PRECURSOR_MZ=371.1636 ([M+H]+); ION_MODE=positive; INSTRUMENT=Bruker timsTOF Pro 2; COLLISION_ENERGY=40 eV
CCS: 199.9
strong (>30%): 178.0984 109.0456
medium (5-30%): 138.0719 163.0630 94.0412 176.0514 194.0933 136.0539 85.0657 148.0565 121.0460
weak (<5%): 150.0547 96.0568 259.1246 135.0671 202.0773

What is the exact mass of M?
370.1554
Give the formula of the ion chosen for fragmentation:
C18H20FN6O2+
What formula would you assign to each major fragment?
194.0933 C9H12N3O2+, 109.0456 C7H6F+, 85.0657 C5H9O+
m/z 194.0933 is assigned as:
C9H12N3O2+
What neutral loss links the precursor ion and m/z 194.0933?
C9H8FN3
What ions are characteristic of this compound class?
109.0456 = fluorobenzyl
Which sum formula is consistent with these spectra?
C18H19FN6O2
How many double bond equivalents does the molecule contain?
12
What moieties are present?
amide, benzene ring, pyrazole, aryl fluoride
Output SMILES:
O=C(Nc1cnn(CC2CCCO2)c1)c1cn(Cc2cccc(F)c2)nn1
